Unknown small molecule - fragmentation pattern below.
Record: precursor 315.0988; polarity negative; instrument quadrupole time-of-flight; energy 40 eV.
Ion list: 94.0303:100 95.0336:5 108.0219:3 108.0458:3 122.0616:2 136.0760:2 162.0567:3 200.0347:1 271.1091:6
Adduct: [M-H]-
Neutral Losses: CO2 (carbon dioxide) to 271.1091
Formula: C16H16N2O5
Smiles: O=C(O)C1CCCN1C(=O)c1ccc(Cn2ccccc2=O)o1
Name: 1-{5-[(2-oxo-1,2-dihydropyridin-1-yl)methyl]furan-2-carbonyl}pyrrolidine-2-carboxylic acid
